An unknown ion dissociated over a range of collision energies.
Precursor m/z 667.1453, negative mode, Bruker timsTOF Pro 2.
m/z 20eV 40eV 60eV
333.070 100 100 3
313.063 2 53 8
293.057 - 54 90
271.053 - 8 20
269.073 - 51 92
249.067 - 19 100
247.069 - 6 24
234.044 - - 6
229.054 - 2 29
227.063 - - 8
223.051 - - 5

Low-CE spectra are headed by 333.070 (C16H11F2N2O4-); high-CE spectra are headed by 249.067 (C15H9N2O2-).
1. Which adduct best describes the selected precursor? [2M-H]-
2. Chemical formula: C16H12F2N2O4
3. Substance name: 3-[(5-acetamido-2,4-difluorophenyl)carbamoyl]benzoic acid
4. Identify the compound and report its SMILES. CC(=O)Nc1cc(NC(=O)c2cccc(C(=O)O)c2)c(F)cc1F
